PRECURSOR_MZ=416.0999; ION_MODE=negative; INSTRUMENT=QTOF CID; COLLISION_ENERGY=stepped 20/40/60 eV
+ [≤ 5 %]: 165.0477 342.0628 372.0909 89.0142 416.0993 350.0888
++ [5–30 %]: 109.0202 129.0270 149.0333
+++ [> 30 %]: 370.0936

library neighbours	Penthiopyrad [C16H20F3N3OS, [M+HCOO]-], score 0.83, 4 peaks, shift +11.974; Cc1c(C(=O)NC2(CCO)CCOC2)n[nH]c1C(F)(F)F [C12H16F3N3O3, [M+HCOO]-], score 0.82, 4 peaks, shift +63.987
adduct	[M+HCOO]-
formula	C17H17ClF3N3O
rdbe	9
smiles	O=C(NCC1(c2ccc(Cl)cc2)CCC1)c1cnn(CC(F)(F)F)c1
name	N-{[1-(4-chlorophenyl)cyclobutyl]methyl}-1-(2,2,2-trifluoroethyl)-1H-pyrazole-4-carboxamide
